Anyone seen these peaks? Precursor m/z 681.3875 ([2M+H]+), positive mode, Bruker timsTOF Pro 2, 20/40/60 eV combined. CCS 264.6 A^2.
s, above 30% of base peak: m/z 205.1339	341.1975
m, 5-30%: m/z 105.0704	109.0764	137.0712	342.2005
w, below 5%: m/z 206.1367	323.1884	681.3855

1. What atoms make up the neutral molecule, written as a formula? C19H24N4O2
2. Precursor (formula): C38H49N8O4+
3. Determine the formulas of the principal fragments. 341.1975 C19H25N4O2+, 205.1339 C12H17N2O+, 137.0712 C7H9N2O+, 109.0764 C6H9N2+, 105.0704 C8H9+
4. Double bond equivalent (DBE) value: 10
5. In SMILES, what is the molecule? O=C(Cc1c(C)n[nH]c1C)NC1CCN(Cc2ccc(C)cc2)C1=O
6. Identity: 2-(3,5-dimethyl-1H-pyrazol-4-yl)-N-{1-[(4-methylphenyl)methyl]-2-oxopyrrolidin-3-yl}acetamide
